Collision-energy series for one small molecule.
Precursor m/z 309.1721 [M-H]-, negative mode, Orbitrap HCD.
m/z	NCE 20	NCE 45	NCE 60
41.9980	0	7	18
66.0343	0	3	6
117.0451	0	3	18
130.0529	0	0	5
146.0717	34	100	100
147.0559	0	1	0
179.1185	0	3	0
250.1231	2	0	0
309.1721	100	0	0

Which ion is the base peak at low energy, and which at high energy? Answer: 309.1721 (C18H21N4O-) and 146.0717 (C8H8N3-), respectively.
1. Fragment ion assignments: 146.0717 C8H8N3-; 117.0451 C7H5N2-; 41.9980 CNO-
2. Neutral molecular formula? C18H22N4O
3. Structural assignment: CC(C)CC(C(=O)NCc1nc2ccccc2[nH]1)n1cccc1
4. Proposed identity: N-(1H-benzimidazol-2-ylmethyl)-4-methyl-2-(1H-pyrrol-1-yl)pentanamide
